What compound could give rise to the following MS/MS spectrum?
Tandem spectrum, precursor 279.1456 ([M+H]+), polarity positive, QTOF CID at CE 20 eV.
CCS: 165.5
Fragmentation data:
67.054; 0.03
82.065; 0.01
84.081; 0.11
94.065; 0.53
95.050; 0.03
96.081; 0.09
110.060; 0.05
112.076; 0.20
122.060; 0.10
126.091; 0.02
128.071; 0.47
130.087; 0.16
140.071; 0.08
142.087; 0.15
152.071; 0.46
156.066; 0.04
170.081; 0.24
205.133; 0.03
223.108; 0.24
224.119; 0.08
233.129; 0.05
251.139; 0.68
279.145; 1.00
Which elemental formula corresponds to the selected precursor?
C13H19N4O3+
Which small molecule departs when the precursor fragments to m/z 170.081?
C5H7N3
Suggest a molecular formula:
C13H18N4O3
double_bond_equivalents:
7
What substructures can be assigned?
carboxylic acid; amide; piperidine
Assigned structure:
C(C(=O)N1CCCC(C(=O)O)C1)n1cc(C2CC2)nn1
Identify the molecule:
1-[2-(4-cyclopropyl-1H-1,2,3-triazol-1-yl)acetyl]piperidine-3-carboxylic acid
